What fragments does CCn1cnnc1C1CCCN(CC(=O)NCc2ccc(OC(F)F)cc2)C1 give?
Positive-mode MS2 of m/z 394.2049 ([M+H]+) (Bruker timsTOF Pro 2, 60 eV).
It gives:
96.0566:24 96.0819:21 107.0500:35 122.0723:19 124.0876:100 150.1036:69 157.0470:17 193.1458:13
Collision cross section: 192.4
